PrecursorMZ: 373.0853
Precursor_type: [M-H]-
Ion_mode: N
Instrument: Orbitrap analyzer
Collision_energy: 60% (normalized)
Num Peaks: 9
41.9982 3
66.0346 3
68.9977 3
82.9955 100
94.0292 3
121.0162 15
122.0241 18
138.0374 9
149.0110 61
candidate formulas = C12H19N6O4PS (-0.1 ppm), C10H13F2N10O2P (-0.8 ppm), C11H20F6N2OS2 (+1.2 ppm), C18H18N2O5S (-2.9 ppm), C12H17F3N2O8 (-3.0 ppm); 78 CHNOPSFCl formulas within 5 ppm
formula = C18H18N2O5S
fragments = 149.0110 C7H3NO3-, 122.0241 C6H4NO2-, 82.9955 C4H3S-
rdbe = 11
smiles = O=C(Nc1ccc2c(c1)OCCO2)C1COCC(=O)N1Cc1cccs1
